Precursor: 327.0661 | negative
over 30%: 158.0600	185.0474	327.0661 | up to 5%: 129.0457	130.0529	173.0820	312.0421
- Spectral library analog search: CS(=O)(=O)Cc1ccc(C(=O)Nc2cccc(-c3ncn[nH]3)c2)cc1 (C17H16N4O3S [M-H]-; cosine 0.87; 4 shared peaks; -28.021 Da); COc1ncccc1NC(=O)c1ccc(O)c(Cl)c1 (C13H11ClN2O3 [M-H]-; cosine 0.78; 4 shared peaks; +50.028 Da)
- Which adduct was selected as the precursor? [M-H]-
- Which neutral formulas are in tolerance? C16H13ClN4O2 (+2.1 ppm), C7H14F5N4O3P (+3.1 ppm), C7H17F4N4O2PS (-3.7 ppm), C14H9FN6O3 (+4.1 ppm), C22H8N4 (-4.6 ppm); 90 CHNOPSFCl formulas within 10 ppm
- Determine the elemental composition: C16H13ClN4O2
- Determine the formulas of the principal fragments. 185.0474 C9H5N4O-, 129.0457 C8H5N2-
- SMILES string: c1(NC(=O)c2ccc(Cl)cc2OC)ccc(-c2nnc[nH]2)cc1
- Instrument: Bruker timsTOF Pro 2
- Which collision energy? stepped 20/40/60 eV
- CCS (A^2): 178.7
